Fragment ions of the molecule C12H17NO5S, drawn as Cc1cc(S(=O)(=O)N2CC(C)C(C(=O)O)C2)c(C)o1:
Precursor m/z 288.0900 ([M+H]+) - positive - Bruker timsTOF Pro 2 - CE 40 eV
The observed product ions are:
65.039 (55), 67.054 (223), 82.065 (127), 83.049 (143), 84.080 (123), 95.049 (211), 111.044 (999), 117.001 (54), 120.081 (55), 122.061 (77), 124.076 (94), 132.081 (37), 134.096 (39), 148.113 (73), 159.011 (346), 161.085 (52), 163.099 (133), 175.101 (56), 178.123 (213), 190.123 (199)
CCS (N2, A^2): 158.5
